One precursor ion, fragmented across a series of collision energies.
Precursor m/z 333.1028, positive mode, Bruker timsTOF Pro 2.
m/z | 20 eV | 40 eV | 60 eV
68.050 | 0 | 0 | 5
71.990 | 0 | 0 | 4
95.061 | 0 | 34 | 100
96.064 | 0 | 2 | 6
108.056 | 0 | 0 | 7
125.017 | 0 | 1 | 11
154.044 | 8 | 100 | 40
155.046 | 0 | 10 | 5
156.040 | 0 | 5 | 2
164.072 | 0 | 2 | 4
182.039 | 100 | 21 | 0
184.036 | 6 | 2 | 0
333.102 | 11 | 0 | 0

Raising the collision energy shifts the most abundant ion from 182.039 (C7H8N3OS+) to 95.061 (C5H7N2+).
What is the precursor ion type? [M+H]+
Which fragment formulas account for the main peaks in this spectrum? 182.039 C7H8N3OS+, 154.044 C6H8N3S+, 125.017 C5H5N2S+, 95.061 C5H7N2+
MolecularFormula: C15H16N4O3S
What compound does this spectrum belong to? 2-[(4-amino-6-methylpyrimidin-2-yl)sulfanyl]-N-(2,3-dihydro-1,4-benzodioxin-6-yl)acetamide
Report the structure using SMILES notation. Cc1cc(N)nc(SCC(=O)Nc2ccc3c(c2)OCCO3)n1
